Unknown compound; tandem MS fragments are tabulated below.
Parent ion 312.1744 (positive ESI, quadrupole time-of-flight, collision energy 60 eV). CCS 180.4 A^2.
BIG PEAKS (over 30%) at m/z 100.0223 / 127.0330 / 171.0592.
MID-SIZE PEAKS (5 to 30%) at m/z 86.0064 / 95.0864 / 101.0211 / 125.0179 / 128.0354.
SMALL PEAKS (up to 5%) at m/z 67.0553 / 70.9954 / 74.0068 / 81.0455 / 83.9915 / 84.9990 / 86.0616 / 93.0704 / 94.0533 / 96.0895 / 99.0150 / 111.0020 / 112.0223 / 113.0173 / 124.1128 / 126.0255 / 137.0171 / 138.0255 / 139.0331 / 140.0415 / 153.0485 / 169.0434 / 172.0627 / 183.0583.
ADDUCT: [M+H]+
FORMULA: C15H25N3O2S
SMILES: OC1(CNCc2cnc(N3CCOCC3)s2)CCCCC1
